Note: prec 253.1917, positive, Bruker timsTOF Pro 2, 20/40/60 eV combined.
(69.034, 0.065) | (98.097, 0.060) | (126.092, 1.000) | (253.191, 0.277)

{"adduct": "[M+H-H2O]+", "candidate_formulas": "C14H26N2O3 (+2.4 ppm), C12H23FN6 (-6.8 ppm), C14H26F4 (-7.7 ppm), C7H23FN8O2 (+8.1 ppm)", "formula": "C14H26N2O3", "fragments": "126.092 C7H12NO+; 98.097 C6H12N+; 69.034 C4H5O+", "smiles": "CCC(C(=O)NC(CO)CC(C)C)N1CCCC1=O"}
